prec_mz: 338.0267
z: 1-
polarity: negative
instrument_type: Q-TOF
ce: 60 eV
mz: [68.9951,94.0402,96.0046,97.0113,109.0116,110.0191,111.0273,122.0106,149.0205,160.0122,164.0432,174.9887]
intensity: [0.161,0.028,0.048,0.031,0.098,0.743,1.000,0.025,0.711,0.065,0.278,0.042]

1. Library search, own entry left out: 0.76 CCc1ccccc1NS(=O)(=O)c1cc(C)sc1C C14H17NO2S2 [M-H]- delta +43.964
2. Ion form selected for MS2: [M-H]-
3. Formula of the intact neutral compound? C11H12F3N3O2S2
4. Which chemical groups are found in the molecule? sulfonamide, thiophene, pyrazole, trifluoromethyl
5. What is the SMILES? Cc1cc(S(=O)(=O)Nc2cn(C)nc2C(F)(F)F)c(C)s1
